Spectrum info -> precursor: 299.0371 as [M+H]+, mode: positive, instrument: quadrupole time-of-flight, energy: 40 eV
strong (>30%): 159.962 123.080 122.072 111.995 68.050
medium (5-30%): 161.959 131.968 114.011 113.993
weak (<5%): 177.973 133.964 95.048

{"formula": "C11H11ClN4O2S", "smiles": "O=S(=O)(Cc1nc(C2CC2)n[nH]1)c1ncccc1Cl"}
